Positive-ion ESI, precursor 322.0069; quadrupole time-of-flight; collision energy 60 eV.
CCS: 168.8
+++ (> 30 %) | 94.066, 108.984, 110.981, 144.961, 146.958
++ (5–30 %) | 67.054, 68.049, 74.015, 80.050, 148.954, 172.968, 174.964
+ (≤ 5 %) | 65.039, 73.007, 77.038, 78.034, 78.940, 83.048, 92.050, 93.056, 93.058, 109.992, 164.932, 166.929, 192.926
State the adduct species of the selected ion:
[M+H]+
Predicted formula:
C12H13Cl2NO3S
Enter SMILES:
O=S(=O)(c1cc(Cl)cc(Cl)c1)N1CC(O)(C2CC2)C1
